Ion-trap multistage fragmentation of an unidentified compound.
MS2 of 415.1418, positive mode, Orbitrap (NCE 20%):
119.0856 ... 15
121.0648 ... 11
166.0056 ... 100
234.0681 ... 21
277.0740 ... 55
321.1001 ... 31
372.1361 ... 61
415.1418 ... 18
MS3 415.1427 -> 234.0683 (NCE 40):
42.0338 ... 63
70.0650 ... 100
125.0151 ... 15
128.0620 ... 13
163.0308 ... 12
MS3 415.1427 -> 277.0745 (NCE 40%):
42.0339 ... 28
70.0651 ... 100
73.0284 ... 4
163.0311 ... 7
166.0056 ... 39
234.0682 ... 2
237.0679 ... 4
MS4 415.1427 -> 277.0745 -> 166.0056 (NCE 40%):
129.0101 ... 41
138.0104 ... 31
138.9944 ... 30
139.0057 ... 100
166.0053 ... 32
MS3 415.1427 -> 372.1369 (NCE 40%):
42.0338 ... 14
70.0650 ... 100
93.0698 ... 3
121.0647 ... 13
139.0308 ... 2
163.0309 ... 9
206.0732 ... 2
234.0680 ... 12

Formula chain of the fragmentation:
C22H24ClN2O4+ -(C9H11NO3)-> C13H13ClNO+
C22H24ClN2O4+ -(C8H10O2)-> C14H14ClN2O2+ -(C6H9NO)-> C8H5ClNO+
C22H24ClN2O4+ -(CHNO)-> C21H23ClNO3+
Precursor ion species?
[M+H]+
Candidate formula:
C22H23ClN2O4
What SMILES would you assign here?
CCN1C(=O)NC(c2ccc(Cl)cc2)C(C(=O)OCCOc2ccccc2)=C1C
